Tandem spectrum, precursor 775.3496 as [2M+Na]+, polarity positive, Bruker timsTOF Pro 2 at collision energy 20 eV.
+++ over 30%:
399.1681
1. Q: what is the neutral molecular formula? C23H24N2O3
2. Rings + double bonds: 13
